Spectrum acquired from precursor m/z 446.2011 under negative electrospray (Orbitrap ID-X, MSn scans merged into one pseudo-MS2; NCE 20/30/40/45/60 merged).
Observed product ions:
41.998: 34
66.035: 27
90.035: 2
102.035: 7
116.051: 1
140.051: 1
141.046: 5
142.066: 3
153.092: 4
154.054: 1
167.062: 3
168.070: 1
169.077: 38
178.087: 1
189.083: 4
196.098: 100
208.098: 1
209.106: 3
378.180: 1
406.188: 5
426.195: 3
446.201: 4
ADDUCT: [M-H]-
NEUTRAL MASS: 447.2082
FORMULA: C22H27F2N5O3
FRAGMENTS: 196.098 C10H14NO3-; 102.035 C7H4N-; 41.998 CNO-
GROUPS: carboxylic acid; amide; pyridine
SMILES: CC(F)(F)c1ccc(Cn2cc(CCNC(=O)C34CCC(C(=O)O)(CC3)CC4)nn2)nc1
